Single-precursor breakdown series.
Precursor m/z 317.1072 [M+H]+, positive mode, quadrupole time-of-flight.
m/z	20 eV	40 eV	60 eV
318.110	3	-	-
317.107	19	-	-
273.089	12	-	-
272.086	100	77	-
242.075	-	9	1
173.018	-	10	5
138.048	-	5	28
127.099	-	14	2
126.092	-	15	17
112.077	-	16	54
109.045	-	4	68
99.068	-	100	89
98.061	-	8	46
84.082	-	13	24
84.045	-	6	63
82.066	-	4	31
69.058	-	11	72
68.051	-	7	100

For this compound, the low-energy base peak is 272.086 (C13H16ClFNO2+) and the high-energy base peak is 68.051 (C4H6N+).
FRAGMENTS: 272.086 C13H16ClFNO2+; 127.099 C7H13NO+; 126.092 C7H12NO+; 112.077 C6H10NO+; 109.045 C7H6F+; 99.068 C5H9NO+; 98.061 C5H8NO+; 84.082 C5H10N+
FORMULA: C14H18ClFN2O3
SMILES: CC1OCCN(CCOc2ccc(F)cc2Cl)C1C(N)=O
